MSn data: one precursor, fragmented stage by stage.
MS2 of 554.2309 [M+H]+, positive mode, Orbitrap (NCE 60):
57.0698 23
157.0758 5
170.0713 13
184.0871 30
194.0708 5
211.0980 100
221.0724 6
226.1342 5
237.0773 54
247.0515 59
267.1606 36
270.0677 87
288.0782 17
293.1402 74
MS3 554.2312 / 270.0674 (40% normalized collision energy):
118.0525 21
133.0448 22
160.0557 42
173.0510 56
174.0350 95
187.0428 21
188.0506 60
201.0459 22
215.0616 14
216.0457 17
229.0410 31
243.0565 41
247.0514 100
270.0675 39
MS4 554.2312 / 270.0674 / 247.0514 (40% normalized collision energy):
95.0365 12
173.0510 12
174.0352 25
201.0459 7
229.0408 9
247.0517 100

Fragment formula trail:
C30H29FN7O3+, minus C16H20N4O gives C14H9FN3O2+
formula	C30H28FN7O3
smiles	n1cccc2cc(-n3nc(C(C)(C)C)cc3NC(=O)Nc3ccc(Oc4ccnc(C(=O)NC)c4)cc3F)ccc12
name	Rebastinib
